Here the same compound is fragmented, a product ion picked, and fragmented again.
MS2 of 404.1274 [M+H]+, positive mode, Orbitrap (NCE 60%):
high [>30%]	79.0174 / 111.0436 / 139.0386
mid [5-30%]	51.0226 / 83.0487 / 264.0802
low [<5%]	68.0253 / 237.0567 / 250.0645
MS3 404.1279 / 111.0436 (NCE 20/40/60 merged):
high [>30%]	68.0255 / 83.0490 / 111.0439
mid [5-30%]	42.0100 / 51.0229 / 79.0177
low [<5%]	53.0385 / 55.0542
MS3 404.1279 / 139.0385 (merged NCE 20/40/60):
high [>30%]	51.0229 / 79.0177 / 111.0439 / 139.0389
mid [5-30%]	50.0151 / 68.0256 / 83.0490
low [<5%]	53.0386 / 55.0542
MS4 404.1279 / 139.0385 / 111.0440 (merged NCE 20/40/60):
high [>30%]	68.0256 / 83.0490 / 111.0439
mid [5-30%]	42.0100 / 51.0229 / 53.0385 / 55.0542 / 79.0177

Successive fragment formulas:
C19H22N3O5S+, minus C13H15N3O3S gives C6H7O2+
C19H22N3O5S+, minus C12H15N3O2S gives C7H7O3+, minus CO gives C6H7O2+
Formula	C19H21N3O5S
Smiles	CCCc1cnc2c(c1SCc1ccc(C(=O)OC)o1)c(=O)n(C)c(=O)n2C
